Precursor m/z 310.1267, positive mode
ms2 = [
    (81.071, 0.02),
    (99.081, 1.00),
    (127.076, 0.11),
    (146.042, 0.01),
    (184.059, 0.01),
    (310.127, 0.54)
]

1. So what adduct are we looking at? [M+H]+
2. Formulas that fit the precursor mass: C13H18F3NO4 (+2.0 ppm), C11H20F5NOS (+2.7 ppm), C8H19ClF3N5O2 (+4.8 ppm); 34 CHNOPSFCl formulas within 10 ppm
3. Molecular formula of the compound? C13H18F3NO4
4. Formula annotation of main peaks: 127.076 C7H11O2+; 99.081 C6H11O+
5. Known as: 1-(3-methyloxane-3-carbonyl)-3-(trifluoromethyl)pyrrolidine-3-carboxylic acid
6. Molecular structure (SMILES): FC(F)(F)C1(C(=O)O)CCN(C(=O)C2(C)CCCOC2)C1
7. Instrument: Bruker timsTOF Pro 2
8. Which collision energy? 20/40/60 eV combined
9. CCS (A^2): 160.4
